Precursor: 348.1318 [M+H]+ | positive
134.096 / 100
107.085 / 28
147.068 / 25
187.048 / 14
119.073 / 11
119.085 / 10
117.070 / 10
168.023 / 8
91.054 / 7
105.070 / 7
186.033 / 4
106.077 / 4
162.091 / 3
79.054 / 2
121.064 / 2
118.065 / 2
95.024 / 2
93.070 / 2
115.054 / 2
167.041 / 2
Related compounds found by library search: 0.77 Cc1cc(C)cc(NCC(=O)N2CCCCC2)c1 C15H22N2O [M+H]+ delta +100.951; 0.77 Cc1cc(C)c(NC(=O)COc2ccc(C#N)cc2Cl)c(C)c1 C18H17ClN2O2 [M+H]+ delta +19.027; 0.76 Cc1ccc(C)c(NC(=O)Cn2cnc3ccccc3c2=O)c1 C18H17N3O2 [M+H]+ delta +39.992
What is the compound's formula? C18H16F3N3O
Any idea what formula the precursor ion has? C18H17F3N3O+
Can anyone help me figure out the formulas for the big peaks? 147.068 C9H9NO+, 134.096 C9H12N+, 107.085 C8H11+
Q: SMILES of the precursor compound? Cc1cc(C)cc(NC(=O)Cn2c(C(F)(F)F)nc3ccccc32)c1
Instrument: Orbitrap ID-X
CE: NCE 60
